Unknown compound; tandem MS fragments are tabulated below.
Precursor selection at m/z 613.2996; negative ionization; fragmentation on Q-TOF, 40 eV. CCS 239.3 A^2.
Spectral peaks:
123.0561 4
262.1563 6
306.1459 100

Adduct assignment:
[2M-H]-
So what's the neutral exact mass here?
307.1532
Which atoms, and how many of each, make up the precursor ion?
C30H41N6O8-
Write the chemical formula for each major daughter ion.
306.1459 C15H20N3O4-, 262.1563 C14H20N3O2-, 123.0561 C6H7N2O-
Which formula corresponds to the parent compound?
C15H21N3O4
Compound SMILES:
CCn1nc(C(=O)N2CCCCC2CCC(=O)O)ccc1=O
